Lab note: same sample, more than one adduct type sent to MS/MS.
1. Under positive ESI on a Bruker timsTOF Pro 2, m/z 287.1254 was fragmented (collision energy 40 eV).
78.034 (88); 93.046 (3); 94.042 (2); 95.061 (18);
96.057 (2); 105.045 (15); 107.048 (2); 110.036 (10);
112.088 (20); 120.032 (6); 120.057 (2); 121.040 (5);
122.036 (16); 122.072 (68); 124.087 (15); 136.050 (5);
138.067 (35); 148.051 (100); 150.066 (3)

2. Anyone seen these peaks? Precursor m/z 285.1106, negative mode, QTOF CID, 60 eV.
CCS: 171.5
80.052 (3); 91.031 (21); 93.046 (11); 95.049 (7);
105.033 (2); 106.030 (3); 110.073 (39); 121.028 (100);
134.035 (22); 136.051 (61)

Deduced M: 286.1181 from 287.1254 as [M+H]+; 286.1179 from 285.1106 as [M-H]-.
{"formula": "C13H14N6O2", "fragments": "from the [M+H]+ precursor, 148.051 C7H6N3O+, 138.067 C6H8N3O+, 122.072 C6H8N3+, 112.088 C5H10N3+, 78.034 C5H4N+", "smiles": "CCc1cc(NC(=O)Cn2nc3ccccn3c2=O)[nH]n1", "name": "N-(3-ethyl-1H-pyrazol-5-yl)-2-{3-oxo-2H,3H-[1,2,4]triazolo[4,3-a]pyridin-2-yl}acetamide"}
